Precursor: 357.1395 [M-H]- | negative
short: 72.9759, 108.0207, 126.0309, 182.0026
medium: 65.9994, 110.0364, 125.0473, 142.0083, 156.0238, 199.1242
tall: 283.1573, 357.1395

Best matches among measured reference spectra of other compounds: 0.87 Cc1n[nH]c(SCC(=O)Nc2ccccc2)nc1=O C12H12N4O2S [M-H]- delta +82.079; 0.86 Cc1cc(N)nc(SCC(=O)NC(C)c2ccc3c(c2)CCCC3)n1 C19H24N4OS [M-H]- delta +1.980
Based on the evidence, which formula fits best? C18H22N4O2S
Which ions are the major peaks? 156.0238 C5H6N3OS-; 142.0083 C4H4N3OS-; 110.0364 C4H4N3O-
What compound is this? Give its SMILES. CC(NC(=O)CSc1nc(N)cc(=O)[nH]1)c1ccc2c(c1)CCCC2
Which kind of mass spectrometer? Bruker timsTOF Pro 2
Which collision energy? stepped 20/40/60 eV
Collision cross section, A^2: 187.4
